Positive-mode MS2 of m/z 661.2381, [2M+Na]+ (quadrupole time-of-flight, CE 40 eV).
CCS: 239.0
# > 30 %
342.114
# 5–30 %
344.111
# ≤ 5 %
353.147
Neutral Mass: 319.1242
Formula: C17H21NO3S
Precursor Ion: C34H42N2NaO6S2+
